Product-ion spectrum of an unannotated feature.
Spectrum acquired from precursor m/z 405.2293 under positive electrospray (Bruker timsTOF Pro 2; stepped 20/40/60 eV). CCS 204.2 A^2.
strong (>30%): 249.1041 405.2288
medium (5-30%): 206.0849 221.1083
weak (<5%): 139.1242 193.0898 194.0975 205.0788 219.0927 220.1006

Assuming [M+H]+, subtracting the adduct gives 405.2293 - 1.0073 = 404.2220 Da for the neutral.
78 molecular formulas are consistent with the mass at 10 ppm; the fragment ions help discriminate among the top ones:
C11H27F3N10O3 +0.1 ppm, 77%
C13H33FN6O5S +0.8 ppm, 83%
C15H30FN8O2P +1.7 ppm, 76%
C24H28N4O2 +2.0 ppm, 98%
C19H29ClN8 +4.1 ppm, 80%
Consensus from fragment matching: C24H28N4O2 (+2.0 ppm error, RDBE 13).
Given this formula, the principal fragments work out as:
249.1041 C16H13N2O+, loss of C8H16N2O
221.1083 C15H13N2+, loss of C9H16N2O2
220.1006 C15H12N2+, loss of C9H17N2O2
206.0849 C14H10N2+, loss of C10H19N2O2
Correct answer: Cc1ccc(C)c(-n2cnc3cc(C(=O)N4CCCC(CCC(N)=O)C4)ccc32)c1 with formula C24H28N4O2
